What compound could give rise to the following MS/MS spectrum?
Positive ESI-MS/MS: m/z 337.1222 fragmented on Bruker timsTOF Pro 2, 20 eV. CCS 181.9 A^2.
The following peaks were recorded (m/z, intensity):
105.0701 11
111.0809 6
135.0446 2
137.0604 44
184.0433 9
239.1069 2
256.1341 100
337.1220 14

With [M+H]+ as the ion type, we get M = 337.1222 - 1.0073 = 336.1149.
Considering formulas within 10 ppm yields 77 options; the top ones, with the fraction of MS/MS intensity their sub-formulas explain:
C9H20N8O2S2 -0.4 ppm, 99%
C15H18FN4O2P -0.6 ppm, 100%
C16H20N2O4S +1.6 ppm, 100%
C12H19F2N4O3P -4.0 ppm, 95%
C11H21ClN6O2S +4.2 ppm, 100%
Coverage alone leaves C16H20N2O4S and C15H18FN4O2P tied. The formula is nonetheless C16H20N2O4S (+1.6 ppm, RDBE 8).
The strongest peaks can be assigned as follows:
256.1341 C16H18NO2+, loss of H3NO2S
184.0433 C8H10NO2S+, loss of C8H11NO2
137.0604 C8H9O2+, loss of C8H12N2O2S
111.0809 C7H11O+, loss of C9H10N2O3S
105.0701 C8H9+, loss of C8H12N2O4S
Structural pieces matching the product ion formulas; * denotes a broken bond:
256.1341 *Cc1ccc(CNC(=O)c2c(C)oc(C)c2C)cc1
184.0433 *Cc1ccc(CS(N)(=O)=O)cc1
137.0604 *C(=O)c1c(C)oc(C)c1C
111.0809 *c1c(C)oc(C)c1C
Structure: C(c1ccc(CNC(=O)c2c(C)oc(C)c2C)cc1)S(N)(=O)=O (C16H20N2O4S).
